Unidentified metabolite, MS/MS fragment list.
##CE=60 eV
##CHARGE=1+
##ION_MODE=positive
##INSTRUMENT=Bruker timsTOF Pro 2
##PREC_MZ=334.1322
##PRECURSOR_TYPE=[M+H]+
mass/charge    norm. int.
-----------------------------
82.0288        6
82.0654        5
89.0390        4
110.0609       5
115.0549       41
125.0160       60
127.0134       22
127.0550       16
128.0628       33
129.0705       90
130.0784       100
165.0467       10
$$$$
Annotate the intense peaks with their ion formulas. 130.0784 C10H10+; 129.0705 C10H9+; 125.0160 C7H6Cl+. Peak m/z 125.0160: C7H6Cl+. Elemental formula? C17H20ClN3O2. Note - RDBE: 9. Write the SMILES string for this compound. CCc1cc(CNC(=O)N2CCCC2c2cccc(Cl)c2)on1.
